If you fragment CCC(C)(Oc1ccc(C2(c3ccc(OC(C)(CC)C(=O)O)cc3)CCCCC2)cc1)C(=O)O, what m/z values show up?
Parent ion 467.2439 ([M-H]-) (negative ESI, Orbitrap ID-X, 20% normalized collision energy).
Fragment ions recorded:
mass = [99.045, 267.138, 367.190, 467.242]
ab = [385, 196, 662, 999]
